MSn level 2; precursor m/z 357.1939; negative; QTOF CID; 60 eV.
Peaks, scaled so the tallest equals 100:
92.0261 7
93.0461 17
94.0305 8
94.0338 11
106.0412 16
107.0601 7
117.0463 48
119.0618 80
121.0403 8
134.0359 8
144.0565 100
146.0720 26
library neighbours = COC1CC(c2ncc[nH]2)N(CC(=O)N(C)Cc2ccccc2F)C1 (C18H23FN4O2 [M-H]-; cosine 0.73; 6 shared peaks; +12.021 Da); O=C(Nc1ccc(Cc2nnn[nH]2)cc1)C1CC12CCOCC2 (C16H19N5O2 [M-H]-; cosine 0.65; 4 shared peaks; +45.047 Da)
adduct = [M-H]-
formula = C19H26N4O3
smiles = COc1cccc(CN(C)C(=O)CN2CC(OC)CC2c2ncc[nH]2)c1
